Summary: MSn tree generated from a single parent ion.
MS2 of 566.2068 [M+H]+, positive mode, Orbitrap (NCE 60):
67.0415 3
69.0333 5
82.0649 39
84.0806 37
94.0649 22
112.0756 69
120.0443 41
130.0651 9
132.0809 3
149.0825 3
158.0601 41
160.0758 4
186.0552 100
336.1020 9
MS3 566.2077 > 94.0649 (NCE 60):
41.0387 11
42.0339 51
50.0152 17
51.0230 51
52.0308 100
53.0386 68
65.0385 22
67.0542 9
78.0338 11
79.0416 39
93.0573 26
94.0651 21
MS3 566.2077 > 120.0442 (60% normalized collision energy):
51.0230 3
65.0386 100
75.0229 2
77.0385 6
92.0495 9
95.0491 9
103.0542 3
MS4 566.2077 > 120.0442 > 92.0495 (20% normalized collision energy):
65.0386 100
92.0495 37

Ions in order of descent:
C31H29ClN7O2+ -(C25H21ClN6O2)-> C6H8N+
C31H29ClN7O2+ -(C24H23ClN6O)-> C7H6NO+ -(CO)-> C6H6N+
FORMULA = C31H28ClN7O2
SMILES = c1[nH]c2ccccc2c1-c1nc(Nc2cccc(NC(=O)c3ccc(NC(=O)C=CCN(C)C)cc3)c2)ncc1Cl
NAME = THZ1
